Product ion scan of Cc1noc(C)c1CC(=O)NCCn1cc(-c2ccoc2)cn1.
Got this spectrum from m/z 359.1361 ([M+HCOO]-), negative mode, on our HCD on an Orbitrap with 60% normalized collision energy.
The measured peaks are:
Tall (>30%): 44.9976	133.0399
Medium (5-30%): 69.0339 [C4H5O-]
